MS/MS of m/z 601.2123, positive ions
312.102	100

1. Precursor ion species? [2M+Na]+
2. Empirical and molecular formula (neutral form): C16H16FNO3
3. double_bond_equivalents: 9
4. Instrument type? Bruker timsTOF Pro 2
5. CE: 20/40/60 eV combined
6. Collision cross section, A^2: 239.6
